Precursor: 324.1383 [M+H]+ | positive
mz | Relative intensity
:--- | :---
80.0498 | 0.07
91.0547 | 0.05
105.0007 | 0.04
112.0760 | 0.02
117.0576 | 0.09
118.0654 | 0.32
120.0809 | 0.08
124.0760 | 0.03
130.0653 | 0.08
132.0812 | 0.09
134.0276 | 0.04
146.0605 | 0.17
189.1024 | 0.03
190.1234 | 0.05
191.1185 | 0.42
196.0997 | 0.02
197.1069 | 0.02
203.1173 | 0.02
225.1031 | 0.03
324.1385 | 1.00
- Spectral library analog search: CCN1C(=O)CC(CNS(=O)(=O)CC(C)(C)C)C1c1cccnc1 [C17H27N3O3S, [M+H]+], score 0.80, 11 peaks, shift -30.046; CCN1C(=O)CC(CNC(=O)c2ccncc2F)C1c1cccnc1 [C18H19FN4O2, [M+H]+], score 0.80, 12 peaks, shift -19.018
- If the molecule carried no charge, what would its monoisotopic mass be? 323.1304
- Formulas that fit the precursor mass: C15H21N3O3S (+2.0 ppm), C12H19F2N3O5 (+5.4 ppm), C17H22ClNO3 (+6.8 ppm), C9H21ClF3N5O2 (-7.9 ppm); 42 CHNOPSFCl formulas within 10 ppm
- Which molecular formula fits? C15H21N3O3S
- Structure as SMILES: CCN1C(=O)CC(CNS(=O)(=O)C2CC2)C1c1cccnc1
- Instrument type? Bruker timsTOF Pro 2
- CE: stepped 20/40/60 eV
- CCS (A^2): 175.5
